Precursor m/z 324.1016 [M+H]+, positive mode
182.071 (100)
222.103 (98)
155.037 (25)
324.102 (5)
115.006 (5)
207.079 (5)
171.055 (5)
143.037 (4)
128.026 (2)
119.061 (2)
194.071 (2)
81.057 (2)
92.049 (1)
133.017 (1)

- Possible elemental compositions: C14H23ClFNS2 (-0.4 ppm), C14H14F5NO2 (-0.5 ppm), C14H17N3O4S (+1.1 ppm), C17H14ClN5 (+1.7 ppm), C19H14FNO3 (-4.5 ppm); 35 CHNOPSFCl formulas within 5 ppm
- What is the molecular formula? C17H14ClN5
- Structure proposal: C(#N)c1cc(N2CC(Cn3cc(Cl)cn3)C2)nc2ccccc12
- Instrument: Orbitrap ID-X
- Collision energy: NCE 45%
